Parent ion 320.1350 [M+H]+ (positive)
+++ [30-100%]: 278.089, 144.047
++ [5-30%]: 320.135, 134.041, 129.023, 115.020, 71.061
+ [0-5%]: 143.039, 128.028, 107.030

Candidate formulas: C10H22FNO9 (-0.4 ppm), C15H18FN5S (+3.2 ppm), C14H22FNO4S (+7.4 ppm); 39 CHNOPSFCl formulas within 10 ppm
State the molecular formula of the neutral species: C15H18FN5S
Interpreted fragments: 278.089 C12H13FN5S+; 144.047 C4H8N4S+; 134.041 C8H5FN+; 107.030 C7H4F+
Can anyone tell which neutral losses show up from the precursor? C3H6 (propene) to 278.089
Putative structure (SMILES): CC(C)n1c(SCc2cc(C#N)ccc2F)nnc1N(C)C
Instrument: Bruker timsTOF Pro 2
Energy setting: stepped 20/40/60 eV
Collision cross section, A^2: 171.8
